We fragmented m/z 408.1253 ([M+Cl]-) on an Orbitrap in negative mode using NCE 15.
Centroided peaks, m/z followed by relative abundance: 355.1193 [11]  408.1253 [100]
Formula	C20H24ClN3O2
Groups	amide, urea, benzene ring, piperidine, aryl chloride
Smiles	CNC(=O)C1CCCN(C(=O)NC(C)c2ccc(Cl)c3ccccc23)C1
